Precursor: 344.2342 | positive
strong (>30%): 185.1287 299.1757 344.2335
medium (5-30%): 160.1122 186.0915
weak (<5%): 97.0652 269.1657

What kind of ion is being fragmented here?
[M+H]+
MolecularFormula:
C20H29N3O2
Which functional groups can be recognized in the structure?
tertiary amine, urea, benzene ring
Candidate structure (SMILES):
C(NC(=O)N1CCC=C(c2ccccc2)C1)C1(N(C)C)CCOCC1
Instrument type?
Bruker timsTOF Pro 2
Energy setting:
20 eV
Collision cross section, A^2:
191.0
